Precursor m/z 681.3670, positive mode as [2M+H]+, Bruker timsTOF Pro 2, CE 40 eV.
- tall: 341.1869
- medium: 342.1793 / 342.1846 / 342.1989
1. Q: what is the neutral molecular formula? C20H24N2O3
2. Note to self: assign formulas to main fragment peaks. 341.1869 C20H25N2O3+
3. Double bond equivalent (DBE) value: 10
